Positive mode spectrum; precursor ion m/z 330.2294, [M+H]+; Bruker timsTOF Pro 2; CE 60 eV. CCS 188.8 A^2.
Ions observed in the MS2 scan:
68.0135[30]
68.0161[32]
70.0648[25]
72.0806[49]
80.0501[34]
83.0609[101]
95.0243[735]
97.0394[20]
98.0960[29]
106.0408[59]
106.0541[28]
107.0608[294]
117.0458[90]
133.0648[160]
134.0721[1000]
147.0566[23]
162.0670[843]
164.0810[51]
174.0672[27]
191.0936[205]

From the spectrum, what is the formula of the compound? C18H27N5O. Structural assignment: C1CC1c1ncc(C(=O)N2CCC(C)(N3CCCC3)CC2)c(N)n1.
